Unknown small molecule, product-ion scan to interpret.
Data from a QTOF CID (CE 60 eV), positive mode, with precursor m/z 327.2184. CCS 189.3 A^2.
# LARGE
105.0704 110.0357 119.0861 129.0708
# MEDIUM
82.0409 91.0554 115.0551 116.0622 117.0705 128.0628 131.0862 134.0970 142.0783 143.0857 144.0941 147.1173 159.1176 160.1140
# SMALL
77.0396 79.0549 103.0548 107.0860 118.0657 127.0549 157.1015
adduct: [M+H]+
formula: C19H26N4O
smiles: CC(C)c1cccc2c1CCN(C(=O)Nc1ccn(C(C)C)n1)C2
